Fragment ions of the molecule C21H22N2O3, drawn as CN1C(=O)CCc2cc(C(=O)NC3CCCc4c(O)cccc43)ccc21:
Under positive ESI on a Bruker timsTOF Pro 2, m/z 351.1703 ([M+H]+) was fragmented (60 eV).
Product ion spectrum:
| m/z | rel. int. |
|---|---|
| 77.0387 | 12 |
| 91.0545 | 70 |
| 107.0499 | 94 |
| 117.0575 | 9 |
| 117.0700 | 13 |
| 119.0860 | 50 |
| 127.0547 | 9 |
| 128.0615 | 12 |
| 129.0700 | 10 |
| 131.0495 | 14 |
| 132.0573 | 55 |
| 132.0812 | 12 |
| 147.0810 | 100 |
| 160.0765 | 12 |
| 162.0916 | 9 |
| 188.0712 | 38 |
CCS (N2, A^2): 191.2
